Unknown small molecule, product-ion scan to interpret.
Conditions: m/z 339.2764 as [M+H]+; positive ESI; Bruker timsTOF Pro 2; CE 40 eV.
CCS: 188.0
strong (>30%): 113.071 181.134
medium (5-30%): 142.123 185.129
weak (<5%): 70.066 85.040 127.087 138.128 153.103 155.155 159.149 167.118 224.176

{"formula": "C18H34N4O2", "smiles": "CC1CN(CCNC(=O)NC2CCN(C3CCCC3)C2)CC(C)O1"}
